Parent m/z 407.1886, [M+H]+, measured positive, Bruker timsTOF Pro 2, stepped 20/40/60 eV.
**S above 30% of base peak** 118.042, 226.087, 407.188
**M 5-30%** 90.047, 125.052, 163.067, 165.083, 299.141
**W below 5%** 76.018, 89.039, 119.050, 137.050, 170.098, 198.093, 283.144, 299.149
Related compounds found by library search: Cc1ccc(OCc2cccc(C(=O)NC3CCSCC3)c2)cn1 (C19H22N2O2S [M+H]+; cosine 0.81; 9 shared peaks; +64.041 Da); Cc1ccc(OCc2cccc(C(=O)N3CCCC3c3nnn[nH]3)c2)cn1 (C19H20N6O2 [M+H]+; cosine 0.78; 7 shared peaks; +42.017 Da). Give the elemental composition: C23H23FN4O2. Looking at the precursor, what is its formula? C23H24FN4O2+. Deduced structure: Cc1ccc(OCc2cccc(C(=O)NC3CCN(c4ncccc4F)C3)c2)cn1.
